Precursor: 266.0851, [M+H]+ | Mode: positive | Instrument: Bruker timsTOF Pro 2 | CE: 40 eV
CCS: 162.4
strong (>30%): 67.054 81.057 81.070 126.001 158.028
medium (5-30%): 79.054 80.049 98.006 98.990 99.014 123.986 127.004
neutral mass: 265.0773
precursor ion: C13H16NO3S+
fragments: 158.028 C6H8NO2S+, 126.001 C5H4NOS+, 81.070 C6H9+, 81.057 C5H7N+, 67.054 C5H7+
formula: C13H15NO3S
rdbe: 7
groups: ester, amide, methoxy, thiophene
smiles: C1C=CC(CC(=O)Nc2cc(C(=O)OC)cs2)C1
